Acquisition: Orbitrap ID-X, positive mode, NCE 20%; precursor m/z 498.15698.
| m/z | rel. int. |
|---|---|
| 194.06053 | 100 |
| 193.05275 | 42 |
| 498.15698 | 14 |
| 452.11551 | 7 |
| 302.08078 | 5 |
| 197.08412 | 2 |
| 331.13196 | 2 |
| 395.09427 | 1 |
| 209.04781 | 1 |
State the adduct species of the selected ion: [M+H]+
Enter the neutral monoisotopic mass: 497.1500
Precursor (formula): C21H29ClN5O5S+
Annotate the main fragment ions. 452.11551 C19H23ClN5O4S+; 302.08078 C11H16N3O5S+; 193.05275 C10H10ClN2+
The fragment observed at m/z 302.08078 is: C11H16N3O5S+
Which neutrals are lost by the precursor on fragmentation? C2H6O (ethanol) to 452.11551
From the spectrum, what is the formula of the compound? C21H28ClN5O5S
How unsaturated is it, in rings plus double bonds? 10
Structural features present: ester; amide; aniline nitrogen; sulfonamide; benzene ring; piperazine; pyrazole
What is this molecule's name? ETHYL 2-[(3-{[4-(2-CHLOROPHENYL)PIPERAZIN-1-YL]SULFONYL}-1-PROPYL-1H-PYRAZOL-4-YL)FORMAMIDO]ACETATE
Output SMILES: c1(C(=O)NCC(=O)OCC)cn(CCC)nc1S(=O)(=O)N1CCN(c2ccccc2Cl)CC1
